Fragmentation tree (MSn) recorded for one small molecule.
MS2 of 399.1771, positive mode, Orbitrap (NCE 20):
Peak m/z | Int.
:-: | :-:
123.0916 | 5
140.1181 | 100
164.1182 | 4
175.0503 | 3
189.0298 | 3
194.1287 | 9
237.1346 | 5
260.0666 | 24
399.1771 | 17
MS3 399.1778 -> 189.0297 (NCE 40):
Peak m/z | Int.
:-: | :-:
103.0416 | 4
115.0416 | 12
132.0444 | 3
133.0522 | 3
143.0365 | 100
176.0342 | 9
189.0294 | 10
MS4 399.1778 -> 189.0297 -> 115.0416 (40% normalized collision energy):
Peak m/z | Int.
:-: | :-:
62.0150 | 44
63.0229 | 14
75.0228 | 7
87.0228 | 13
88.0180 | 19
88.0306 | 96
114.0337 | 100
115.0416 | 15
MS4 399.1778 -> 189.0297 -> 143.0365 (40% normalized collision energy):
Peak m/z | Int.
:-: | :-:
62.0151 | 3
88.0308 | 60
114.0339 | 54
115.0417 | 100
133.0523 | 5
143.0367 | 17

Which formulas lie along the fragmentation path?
C19H23N6O4+ -(C10H18N4O)-> C9H5N2O3+ -(CNO3)-> C8H5N+
C19H23N6O4+ -(C10H18N4O)-> C9H5N2O3+ -(NO2)-> C9H5NO+
Question: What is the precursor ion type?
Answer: [M+H]+
Question: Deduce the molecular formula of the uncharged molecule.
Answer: C19H22N6O4
Question: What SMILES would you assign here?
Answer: Cc1[nH]ncc1CCCNC(=O)CCNC(=O)c1cc2cccc([N+](=O)[O-])c2[nH]1
